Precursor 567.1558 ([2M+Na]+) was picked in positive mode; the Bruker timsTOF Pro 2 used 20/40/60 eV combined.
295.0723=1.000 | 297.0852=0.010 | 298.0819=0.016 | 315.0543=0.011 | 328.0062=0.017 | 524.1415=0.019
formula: C11H16N2O4S
rdbe: 5
